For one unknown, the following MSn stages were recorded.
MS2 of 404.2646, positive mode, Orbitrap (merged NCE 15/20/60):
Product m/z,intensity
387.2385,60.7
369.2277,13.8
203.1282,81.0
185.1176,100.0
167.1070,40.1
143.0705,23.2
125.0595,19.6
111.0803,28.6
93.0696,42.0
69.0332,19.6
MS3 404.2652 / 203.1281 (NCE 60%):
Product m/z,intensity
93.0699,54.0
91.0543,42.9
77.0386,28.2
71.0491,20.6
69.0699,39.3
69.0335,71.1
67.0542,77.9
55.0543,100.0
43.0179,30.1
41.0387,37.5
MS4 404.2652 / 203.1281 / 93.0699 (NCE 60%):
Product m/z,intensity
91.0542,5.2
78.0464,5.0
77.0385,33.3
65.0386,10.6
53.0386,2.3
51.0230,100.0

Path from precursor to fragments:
C20H38NO7+, minus C10H19NO3 gives C10H19O4+, minus C3H10O4 gives C7H9+
ADDUCT: [M+NH4]+
FORMULA: C20H34O7
SMILES: CC(O)CC1CCC(C(C)C(=O)OC(C)CC2CCC(C(C)C(=O)O)O2)O1
NAME: 2-[5-[2-[2-[5-(2-hydroxypropyl)oxolan-2-yl]propanoyloxy]propyl]oxolan-2-yl]propanoic acid
